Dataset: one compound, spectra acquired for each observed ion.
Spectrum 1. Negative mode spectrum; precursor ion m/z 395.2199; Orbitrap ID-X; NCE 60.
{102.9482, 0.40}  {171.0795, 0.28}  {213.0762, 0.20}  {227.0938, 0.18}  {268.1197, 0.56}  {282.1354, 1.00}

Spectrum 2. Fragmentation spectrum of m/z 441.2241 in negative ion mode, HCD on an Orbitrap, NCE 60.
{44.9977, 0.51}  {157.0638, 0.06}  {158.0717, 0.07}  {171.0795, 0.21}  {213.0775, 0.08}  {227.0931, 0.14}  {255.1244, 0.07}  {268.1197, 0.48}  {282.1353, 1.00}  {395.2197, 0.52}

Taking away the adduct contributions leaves 396.2272 from 395.2199 as [M-H]-; 396.2259 from 441.2241 as [M+HCOO]-.
Question: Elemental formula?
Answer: C21H28N6O2
Question: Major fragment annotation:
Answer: from the [M+HCOO]- precursor, 395.2197 C21H27N6O2-; 282.1353 C15H16N5O-; 268.1197 C14H14N5O-; 227.0931 C12H11N4O-; 171.0795 C10H9N3-
Question: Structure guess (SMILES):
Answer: CNc1ncnc2cc(C(=O)N3CCN(CC(=O)N4CCCCC4)CC3)ccc12
